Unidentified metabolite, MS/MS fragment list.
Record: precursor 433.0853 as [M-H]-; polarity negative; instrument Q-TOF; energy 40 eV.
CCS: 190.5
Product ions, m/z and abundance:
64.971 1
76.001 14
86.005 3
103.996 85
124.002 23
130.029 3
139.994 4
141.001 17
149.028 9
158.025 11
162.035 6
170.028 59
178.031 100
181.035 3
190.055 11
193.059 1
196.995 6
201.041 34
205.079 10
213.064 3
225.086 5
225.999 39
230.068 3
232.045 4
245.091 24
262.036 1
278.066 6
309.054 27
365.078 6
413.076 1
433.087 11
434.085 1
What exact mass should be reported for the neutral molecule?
434.0923
Deduce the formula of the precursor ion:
C18H17F4N2O4S-
Key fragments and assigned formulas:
170.028 C7H8NO2S-; 124.002 C3HF3NO-; 103.996 C3F2NO-
What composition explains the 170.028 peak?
C7H8NO2S-
Which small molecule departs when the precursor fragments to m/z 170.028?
C11H9F4NO2
Best-fit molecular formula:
C18H18F4N2O4S
RDBE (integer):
9
Groups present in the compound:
amide, methoxy, sulfonamide, benzene ring, trifluoromethyl, aryl fluoride
Proposed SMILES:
COc1ccc(CN(C)S(=O)(=O)c2ccc(C(=O)NCC(F)(F)F)cc2)cc1F
